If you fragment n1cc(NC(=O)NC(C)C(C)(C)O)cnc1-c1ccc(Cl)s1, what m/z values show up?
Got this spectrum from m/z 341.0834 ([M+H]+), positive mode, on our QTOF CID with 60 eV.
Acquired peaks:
(148.010,69) / (150.025,33) / (159.043,39) / (177.036,63) / (184.994,24) / (202.008,27) / (203.015,100) / (237.984,52)
